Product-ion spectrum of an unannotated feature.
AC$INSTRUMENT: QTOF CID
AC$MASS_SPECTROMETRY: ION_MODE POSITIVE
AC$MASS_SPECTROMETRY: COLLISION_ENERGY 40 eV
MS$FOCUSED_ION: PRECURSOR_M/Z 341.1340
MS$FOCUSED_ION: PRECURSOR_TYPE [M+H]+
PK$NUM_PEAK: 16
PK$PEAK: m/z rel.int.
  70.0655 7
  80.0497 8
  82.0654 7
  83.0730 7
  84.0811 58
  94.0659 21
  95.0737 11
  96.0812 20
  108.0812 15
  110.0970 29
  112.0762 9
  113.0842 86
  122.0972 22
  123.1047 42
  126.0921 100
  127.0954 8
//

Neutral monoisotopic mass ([M+H]+): 341.1340 - 1.0073 = 340.1267 Da
Taking C16H21FN2O3S from the 68 candidates at 10 ppm (+3.0 ppm error, RDBE 7).
With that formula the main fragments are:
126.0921 C7H12NO+, loss of C9H10FNO2S
123.1047 C8H13N+, loss of C8H9FNO3S
113.0842 C6H11NO+, loss of C10H11FNO2S
110.0970 C7H12N+, loss of C9H10FNO3S
108.0812 C7H10N+, loss of C9H12FNO3S
96.0812 C6H10N+, loss of C10H12FNO3S
84.0811 C5H10N+, loss of C11H12FNO3S
Structural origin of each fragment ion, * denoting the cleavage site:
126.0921 *C(*)CN(C(C)=O)C1CC1
113.0842 *CN(C(C)=O)C1CC1
84.0811 *CC1CCCN1*
Assigned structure CC(=O)N(CC1CCCN1S(=O)(=O)c1ccccc1F)C1CC1; molecular formula C16H21FN2O3S.
